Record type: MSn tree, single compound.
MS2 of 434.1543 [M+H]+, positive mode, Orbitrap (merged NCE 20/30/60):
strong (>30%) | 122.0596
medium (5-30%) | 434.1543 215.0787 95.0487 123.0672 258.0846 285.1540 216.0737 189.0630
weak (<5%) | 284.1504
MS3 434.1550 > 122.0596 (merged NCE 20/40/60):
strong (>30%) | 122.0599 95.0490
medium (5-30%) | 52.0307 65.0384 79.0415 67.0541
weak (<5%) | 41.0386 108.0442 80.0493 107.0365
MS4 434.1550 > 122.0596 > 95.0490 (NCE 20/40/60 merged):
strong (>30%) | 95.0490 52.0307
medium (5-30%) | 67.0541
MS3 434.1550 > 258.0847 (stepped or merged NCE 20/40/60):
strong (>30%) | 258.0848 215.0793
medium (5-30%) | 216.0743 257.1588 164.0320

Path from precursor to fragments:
C19H19F3N7O2+ -(C8H8N4O)-> C11H11F3N3O+
Formula	C19H18F3N7O2
Smiles	COc1ccc(-n2nnc(C(=O)N3CCN(c4ccc(C(F)(F)F)cn4)CC3)n2)cc1
